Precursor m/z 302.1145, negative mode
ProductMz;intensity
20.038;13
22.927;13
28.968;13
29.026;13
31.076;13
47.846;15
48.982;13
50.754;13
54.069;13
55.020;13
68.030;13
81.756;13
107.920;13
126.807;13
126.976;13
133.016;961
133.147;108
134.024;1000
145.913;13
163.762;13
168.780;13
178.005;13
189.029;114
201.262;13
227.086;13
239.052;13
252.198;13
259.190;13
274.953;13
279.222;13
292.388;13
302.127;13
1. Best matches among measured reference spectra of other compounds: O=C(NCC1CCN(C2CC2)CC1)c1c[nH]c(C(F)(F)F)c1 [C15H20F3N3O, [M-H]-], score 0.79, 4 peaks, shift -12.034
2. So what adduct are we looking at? [M-H]-
3. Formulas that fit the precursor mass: C15H17N3O4 (-0.4 ppm), C10H18ClN7O2 (+2.4 ppm), C18H16F3N (-5.6 ppm), C13H14FN7O (-8.6 ppm); 36 CHNOPSFCl formulas within 10 ppm
4. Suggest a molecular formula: C15H17N3O4
5. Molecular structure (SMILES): CNC(=O)C1CCCN(C(=O)c2ccc3oc(=O)[nH]c3c2)C1
6. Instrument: Bruker timsTOF Pro 2
7. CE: 60 eV
8. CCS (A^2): 178.3
